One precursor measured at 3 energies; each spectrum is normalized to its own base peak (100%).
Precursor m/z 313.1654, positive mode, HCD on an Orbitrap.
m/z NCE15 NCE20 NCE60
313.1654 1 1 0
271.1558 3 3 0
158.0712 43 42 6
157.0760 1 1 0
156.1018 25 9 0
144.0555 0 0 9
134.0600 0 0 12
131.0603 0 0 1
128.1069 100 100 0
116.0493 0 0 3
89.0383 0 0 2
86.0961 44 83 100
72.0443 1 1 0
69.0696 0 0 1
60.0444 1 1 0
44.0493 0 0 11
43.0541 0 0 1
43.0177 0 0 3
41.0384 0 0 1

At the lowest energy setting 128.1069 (C7H14NO+) is the base peak; at the highest, 86.0961 (C5H12N+) is.
Q: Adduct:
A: [M+H]+
Q: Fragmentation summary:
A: 158.0712 C9H8N3+; 128.1069 C7H14NO+; 86.0961 C5H12N+; 44.0493 C2H6N+
Q: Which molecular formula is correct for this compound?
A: C17H20N4O2
Q: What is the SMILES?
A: CC(=O)NC(CC(C)C)c1nc(-c2ccc3[nH]ccc3c2)no1
